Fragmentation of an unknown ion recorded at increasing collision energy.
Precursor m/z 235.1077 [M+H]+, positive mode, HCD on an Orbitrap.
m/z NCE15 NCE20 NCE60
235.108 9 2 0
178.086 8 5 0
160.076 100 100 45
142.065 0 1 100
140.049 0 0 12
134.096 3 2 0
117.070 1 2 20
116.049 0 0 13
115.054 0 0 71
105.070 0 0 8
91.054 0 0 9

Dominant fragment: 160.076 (C10H10NO+) at low energy, 142.065 (C10H8N+) at high energy.
fragments: 160.076 C10H10NO+, 142.065 C10H8N+, 140.049 C10H6N+, 117.070 C9H9+, 116.049 C8H6N+, 115.054 C9H7+
formula: C12H14N2O3
smiles: O=C(O)CNC(=O)N1CCc2ccccc2C1
